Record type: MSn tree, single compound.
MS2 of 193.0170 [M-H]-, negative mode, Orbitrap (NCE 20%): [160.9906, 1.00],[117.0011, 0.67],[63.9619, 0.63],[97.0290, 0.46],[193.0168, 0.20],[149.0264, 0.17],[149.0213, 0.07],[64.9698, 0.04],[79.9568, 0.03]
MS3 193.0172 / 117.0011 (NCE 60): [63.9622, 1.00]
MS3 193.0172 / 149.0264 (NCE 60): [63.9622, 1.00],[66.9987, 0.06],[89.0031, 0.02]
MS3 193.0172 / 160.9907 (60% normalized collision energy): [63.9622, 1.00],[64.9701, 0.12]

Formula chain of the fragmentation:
C6H9O5S-, minus C2H4O3 gives C4H5O2S-
C6H9O5S-, minus CH4O gives C5H5O4S-
formula: C6H10O5S
smiles: COC1(C(=O)O)CCS(=O)(=O)C1
